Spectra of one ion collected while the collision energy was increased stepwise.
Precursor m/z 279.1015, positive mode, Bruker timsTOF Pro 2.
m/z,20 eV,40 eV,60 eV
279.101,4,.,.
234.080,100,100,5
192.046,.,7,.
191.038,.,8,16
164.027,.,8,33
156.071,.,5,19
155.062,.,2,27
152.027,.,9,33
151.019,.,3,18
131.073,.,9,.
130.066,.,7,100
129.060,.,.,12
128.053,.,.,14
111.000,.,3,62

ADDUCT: [M+H]+
FRAGMENTS: 234.080 C12H13ClN3+, 191.038 C10H8ClN2+, 111.000 C6H4Cl+
FORMULA: C13H15ClN4O
SMILES: N(c1cc(C)n(-c2cccc(Cl)c2)n1)C(C)C(N)=O
